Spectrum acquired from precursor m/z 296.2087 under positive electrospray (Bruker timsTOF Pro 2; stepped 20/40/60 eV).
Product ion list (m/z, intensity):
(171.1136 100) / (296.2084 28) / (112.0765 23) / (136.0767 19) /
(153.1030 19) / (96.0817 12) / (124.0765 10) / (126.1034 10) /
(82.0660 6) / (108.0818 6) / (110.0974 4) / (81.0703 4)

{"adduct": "[M+H]+", "formula": "C14H25N5O2", "smiles": "CCCn1c(C)nnc1CN1CCCC(O)(CC(N)=O)C1"}
